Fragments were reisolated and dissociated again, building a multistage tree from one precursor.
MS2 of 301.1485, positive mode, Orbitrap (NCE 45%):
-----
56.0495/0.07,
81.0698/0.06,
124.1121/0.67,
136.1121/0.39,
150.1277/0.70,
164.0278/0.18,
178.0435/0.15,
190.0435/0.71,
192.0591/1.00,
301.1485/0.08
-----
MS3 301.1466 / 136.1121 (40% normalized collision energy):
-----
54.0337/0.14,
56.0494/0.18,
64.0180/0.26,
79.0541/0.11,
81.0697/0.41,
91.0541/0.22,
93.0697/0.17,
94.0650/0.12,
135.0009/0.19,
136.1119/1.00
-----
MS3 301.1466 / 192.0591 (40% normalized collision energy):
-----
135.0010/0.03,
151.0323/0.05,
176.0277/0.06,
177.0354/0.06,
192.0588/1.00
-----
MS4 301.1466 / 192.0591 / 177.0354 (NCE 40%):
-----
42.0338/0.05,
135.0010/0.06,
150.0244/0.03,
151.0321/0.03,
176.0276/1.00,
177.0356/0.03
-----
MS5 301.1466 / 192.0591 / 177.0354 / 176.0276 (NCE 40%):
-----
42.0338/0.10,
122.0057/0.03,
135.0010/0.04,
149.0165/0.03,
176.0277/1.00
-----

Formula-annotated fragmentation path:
C16H21N4S+, minus C7H7N3S gives C9H14N+
C16H21N4S+, minus C7H11N gives C9H10N3S+, minus CH3 gives C8H7N3S+, minus H gives C8H6N3S+
Ion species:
[M+H]+
So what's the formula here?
C16H20N4S
Structure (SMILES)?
c1nc(N2CC(N3CC4CCCC4C3)C2)c2ccsc2n1
